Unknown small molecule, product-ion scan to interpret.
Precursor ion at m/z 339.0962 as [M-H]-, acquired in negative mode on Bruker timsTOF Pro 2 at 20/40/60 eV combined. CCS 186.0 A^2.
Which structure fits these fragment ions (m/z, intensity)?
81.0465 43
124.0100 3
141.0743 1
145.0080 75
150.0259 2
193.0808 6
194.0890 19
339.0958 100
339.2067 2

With [M-H]- as the ion type, we get M = 339.0962 + 1.0073 = 340.1035.
Mass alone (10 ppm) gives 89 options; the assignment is C14H20N4O2S2, error +2.1 ppm, RDBE 7.
MS2 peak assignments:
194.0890 C10H14N2S-, loss of C4H5N2O2S
193.0808 C10H13N2S-, loss of C4H6N2O2S
145.0080 C4H5N2O2S-, loss of C10H14N2S
124.0100 C5H4N2S-, loss of C9H15N2O2S
81.0465 C4H5N2-, loss of C10H14N2O2S2
What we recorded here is 1-methyl-N-(6-propyl-4,5,6,7-tetrahydro-1,3-benzothiazol-2-yl)-1H-pyrazole-4-sulfonamide, with formula C14H20N4O2S2 and SMILES C(CC)C1CCc2nc(NS(=O)(=O)c3cnn(C)c3)sc2C1.
Without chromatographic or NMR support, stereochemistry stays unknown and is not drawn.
